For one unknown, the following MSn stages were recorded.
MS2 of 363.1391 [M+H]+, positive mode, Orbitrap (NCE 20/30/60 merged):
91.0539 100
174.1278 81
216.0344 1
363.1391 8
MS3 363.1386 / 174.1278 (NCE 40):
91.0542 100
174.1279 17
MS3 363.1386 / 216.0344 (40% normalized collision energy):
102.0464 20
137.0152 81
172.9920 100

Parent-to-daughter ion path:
C20H25Cl2N2+, minus C8H9Cl2N gives C12H16N+
C20H25Cl2N2+, minus C10H13N gives C10H12Cl2N+
formula	C20H24Cl2N2
smiles	Clc1ccc(CCNC2CCN(Cc3ccccc3)CC2)c(Cl)c1
name	NAE-IN-M22
